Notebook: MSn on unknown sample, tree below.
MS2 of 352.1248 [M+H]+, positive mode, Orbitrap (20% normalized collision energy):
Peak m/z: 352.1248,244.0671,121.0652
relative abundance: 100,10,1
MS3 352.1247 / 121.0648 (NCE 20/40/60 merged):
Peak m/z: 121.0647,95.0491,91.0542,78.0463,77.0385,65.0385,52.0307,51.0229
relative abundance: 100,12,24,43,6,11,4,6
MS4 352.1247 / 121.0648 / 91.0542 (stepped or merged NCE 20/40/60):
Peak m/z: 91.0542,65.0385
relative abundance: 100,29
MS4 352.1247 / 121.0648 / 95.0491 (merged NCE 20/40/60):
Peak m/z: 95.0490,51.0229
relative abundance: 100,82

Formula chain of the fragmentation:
C17H23ClN3OS+, minus C9H14ClN3S gives C8H9O+, minus CH2O gives C7H7+
C17H23ClN3OS+, minus C9H14ClN3S gives C8H9O+, minus C2H2 gives C6H7O+
{"formula": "C17H22ClN3OS", "smiles": "CCN(CC)c1nc(SC)nc(Cl)c1Cc1ccc(OC)cc1"}
